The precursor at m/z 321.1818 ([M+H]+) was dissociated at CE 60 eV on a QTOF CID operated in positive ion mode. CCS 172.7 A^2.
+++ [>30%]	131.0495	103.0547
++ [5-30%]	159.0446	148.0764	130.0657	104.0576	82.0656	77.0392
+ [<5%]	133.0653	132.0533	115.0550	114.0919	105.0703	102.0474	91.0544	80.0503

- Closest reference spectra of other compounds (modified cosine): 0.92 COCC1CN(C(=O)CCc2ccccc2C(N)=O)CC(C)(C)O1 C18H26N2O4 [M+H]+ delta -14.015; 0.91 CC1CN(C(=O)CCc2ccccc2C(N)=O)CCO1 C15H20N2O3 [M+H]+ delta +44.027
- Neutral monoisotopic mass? 320.1736
- Possible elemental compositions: C18H20N6 (-1.3 ppm), C17H24N2O4 (+2.9 ppm), C15H26F2N2OS (+3.5 ppm), C17H24F4O (-5.6 ppm), C11H25N6O3P (+6.1 ppm); 27 CHNOPSFCl formulas within 10 ppm
- State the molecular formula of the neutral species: C17H24N2O4
- Which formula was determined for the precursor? C17H25N2O4+
- Annotate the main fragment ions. 131.0495 C9H7O+; 130.0657 C9H8N+; 103.0547 C8H7+; 82.0656 C5H8N+; 77.0392 C6H5+
- Neutral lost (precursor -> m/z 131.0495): C8H18N2O3
- Do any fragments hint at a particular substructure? 91.0544 = benzyl/tropylium; 77.0392 = phenyl
- Structural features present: amide; methoxy; benzene ring; pyrrolidine
- Which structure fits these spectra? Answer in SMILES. COCC1CC(OC)CN1C(=O)CCc1ccccc1C(N)=O
- Substance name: 2-{3-[(2S,4R)-4-methoxy-2-(methoxymethyl)pyrrolidin-1-yl]-3-oxopropyl}benzamide
